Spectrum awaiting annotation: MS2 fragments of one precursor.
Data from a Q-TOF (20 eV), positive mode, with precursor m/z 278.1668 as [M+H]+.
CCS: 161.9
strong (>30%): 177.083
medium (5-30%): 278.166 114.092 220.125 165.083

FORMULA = C15H20FN3O
SMILES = CCn1c(CN(CCO)C2CC2)nc2cc(F)ccc21
